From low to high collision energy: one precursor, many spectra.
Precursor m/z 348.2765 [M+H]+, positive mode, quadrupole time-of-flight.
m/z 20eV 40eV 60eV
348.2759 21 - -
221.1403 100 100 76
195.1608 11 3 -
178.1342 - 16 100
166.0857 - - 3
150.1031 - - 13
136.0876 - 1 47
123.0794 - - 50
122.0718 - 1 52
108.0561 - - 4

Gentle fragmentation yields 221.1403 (C11H17N4O+) as the main ion, while stronger fragmentation makes 178.1342 (C10H16N3+) the main ion.
Identify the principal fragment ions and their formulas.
221.1403 C11H17N4O+, 195.1608 C10H19N4+, 178.1342 C10H16N3+, 150.1031 C8H12N3+, 136.0876 C7H10N3+, 123.0794 C8H11O+, 122.0718 C6H8N3+
Provide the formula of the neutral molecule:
C19H33N5O
Report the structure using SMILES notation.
C(CCNC(=O)NC1CCCC(C)CC1)c1nnc2n1CCCCC2
